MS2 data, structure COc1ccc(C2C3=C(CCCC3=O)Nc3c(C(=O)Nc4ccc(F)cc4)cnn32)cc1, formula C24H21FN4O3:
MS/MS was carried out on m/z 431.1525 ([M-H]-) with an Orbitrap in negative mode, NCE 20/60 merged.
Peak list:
[65.0140] 0.036
[135.0560] 0.043
[159.0558] 0.030
[186.0667] 0.502
[278.0931] 0.059
[294.1245] 0.045
[304.0723] 0.254
[323.0945] 0.449
[359.0947] 0.040
[415.1212] 0.082
[431.1526] 1.000
